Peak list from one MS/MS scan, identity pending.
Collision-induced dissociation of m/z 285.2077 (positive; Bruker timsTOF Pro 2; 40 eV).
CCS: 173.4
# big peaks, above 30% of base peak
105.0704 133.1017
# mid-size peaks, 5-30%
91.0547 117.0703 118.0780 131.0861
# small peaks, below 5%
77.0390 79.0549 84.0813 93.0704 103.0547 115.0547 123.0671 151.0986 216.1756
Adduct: [M+H]+
Neutral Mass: 284.2001
Precursor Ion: C17H25N4+
Diagnostic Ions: 91.0547 = benzyl/tropylium
Formula: C17H24N4
Groups: tertiary amine, benzene ring, piperidine
Smiles: CC(C)c1ccc(CN2CCCCC2c2nc[nH]n2)cc1
